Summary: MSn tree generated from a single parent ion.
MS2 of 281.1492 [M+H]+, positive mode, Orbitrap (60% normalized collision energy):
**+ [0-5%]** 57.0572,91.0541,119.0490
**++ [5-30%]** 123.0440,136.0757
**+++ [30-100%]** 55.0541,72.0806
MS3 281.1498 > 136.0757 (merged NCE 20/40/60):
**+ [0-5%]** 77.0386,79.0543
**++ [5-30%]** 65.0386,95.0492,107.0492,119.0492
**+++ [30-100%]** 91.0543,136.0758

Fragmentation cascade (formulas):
C14H21N2O4+ -(C6H11NO3)-> C8H10NO+
What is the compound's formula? C14H20N2O4
What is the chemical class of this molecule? Organic acids and derivatives > Carboxylic acids and derivatives > Amino acids, peptides, and analogues
Proposed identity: Val-Tyr
Proposed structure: CC(C)C(N)C(=O)NC(Cc1ccc(O)cc1)C(=O)O
